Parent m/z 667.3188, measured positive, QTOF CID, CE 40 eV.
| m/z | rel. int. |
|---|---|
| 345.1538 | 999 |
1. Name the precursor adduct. [2M+Na]+
2. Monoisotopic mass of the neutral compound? 322.1641
3. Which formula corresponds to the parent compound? C15H22N4O4
4. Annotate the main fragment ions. 345.1538 C15H22N4NaO4+
